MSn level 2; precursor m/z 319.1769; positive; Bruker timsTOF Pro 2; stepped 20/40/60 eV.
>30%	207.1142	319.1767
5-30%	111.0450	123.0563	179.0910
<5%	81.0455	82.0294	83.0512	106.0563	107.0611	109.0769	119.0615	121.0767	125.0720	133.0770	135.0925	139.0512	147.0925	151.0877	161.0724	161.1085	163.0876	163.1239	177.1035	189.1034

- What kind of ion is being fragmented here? [M+H]+
- neutral_monoisotopic_mass: 318.1692
- Formula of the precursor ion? C16H23N4O3+
- Give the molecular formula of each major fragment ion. 207.1142 C11H15N2O2+; 123.0563 C6H7N2O+; 111.0450 C6H7O2+
- The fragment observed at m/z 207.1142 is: C11H15N2O2+
- Neutral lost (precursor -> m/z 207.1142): C5H8N2O
- what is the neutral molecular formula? C16H22N4O3
- In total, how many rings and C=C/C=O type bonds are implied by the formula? 8
- Can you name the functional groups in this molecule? amide; imidazole
- Structural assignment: CCn1ccnc1C1OCCCC1C(=O)N(C)Cc1ccon1
- What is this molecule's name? (2R,3R)-2-(1-ethyl-1H-imidazol-2-yl)-N-methyl-N-[(1,2-oxazol-3-yl)methyl]oxane-3-carboxamide
